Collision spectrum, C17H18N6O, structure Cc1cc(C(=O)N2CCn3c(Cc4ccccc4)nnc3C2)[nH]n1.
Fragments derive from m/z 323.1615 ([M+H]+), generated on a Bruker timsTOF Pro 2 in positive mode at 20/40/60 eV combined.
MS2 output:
91.0548 12
109.0402 69
118.0659 3
144.0815 4
172.0873 12
215.1300 41
323.1627 100
CCS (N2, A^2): 180.9
